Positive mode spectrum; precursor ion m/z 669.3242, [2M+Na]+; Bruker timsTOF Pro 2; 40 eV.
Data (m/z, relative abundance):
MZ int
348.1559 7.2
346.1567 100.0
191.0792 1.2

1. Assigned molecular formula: C16H25N3O2S
2. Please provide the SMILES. s1c(C)ccc1CC(C)NC(=O)NC(C)CN1CCCC1=O
